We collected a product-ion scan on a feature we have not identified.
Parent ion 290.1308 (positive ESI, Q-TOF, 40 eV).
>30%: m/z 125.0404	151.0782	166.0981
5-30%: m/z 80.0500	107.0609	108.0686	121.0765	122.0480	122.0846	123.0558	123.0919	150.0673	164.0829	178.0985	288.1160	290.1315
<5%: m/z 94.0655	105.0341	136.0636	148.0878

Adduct [M+H]+ -> M = 290.1308 - 1.0073 = 289.1235 Da
Accurate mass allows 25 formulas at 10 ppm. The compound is C15H16FN3O2 (+3.0 ppm, 9 rings plus double bonds).
Fragment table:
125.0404 C7H6FO+, loss of C8H11N3O
123.0919 C7H11N2+, loss of C8H6FNO2
123.0558 C6H7N2O+, loss of C9H10FNO
121.0765 C7H9N2+, loss of C8H8FNO2
108.0686 C6H8N2+, loss of C9H9FNO2
This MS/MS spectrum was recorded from CN(C)c1cc(C(=O)NCc2ccc(O)c(F)c2)ccn1, which has the formula C15H16FN3O2.
A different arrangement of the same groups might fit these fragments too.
